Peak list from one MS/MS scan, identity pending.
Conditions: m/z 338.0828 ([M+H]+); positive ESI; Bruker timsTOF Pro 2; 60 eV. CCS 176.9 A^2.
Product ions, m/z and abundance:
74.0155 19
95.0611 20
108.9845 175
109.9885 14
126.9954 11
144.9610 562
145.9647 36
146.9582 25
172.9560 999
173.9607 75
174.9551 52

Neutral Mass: 337.0749
Fragments: 172.9560 C7H3Cl2O+; 144.9610 C6H3Cl2+; 108.9845 C6H2Cl+
Formula: C16H17Cl2N3O
Rdbe: 9
Name: 1-(2,6-dichlorobenzoyl)-4-(1-methyl-1H-pyrazol-4-yl)piperidine
Smiles: Cn1cc(C2CCN(C(=O)c3c(Cl)cccc3Cl)CC2)cn1
